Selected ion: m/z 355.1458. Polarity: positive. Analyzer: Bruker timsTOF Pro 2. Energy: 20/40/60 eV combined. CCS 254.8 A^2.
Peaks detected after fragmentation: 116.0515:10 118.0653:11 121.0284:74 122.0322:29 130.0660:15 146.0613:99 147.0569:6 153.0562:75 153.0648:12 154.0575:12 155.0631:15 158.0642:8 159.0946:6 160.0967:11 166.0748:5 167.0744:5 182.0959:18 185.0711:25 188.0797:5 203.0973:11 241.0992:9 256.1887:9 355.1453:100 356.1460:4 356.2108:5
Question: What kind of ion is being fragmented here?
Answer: [M+H]+
Question: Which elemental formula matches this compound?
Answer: C20H19FN2O3
Question: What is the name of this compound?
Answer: 2-[2-(4-fluoro-2,3-dihydro-1H-indole-1-carbonyl)pyrrolidine-1-carbonyl]phenol
Question: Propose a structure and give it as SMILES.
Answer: O=C(C1CCCN1C(=O)c1ccccc1O)N1CCc2c(F)cccc21
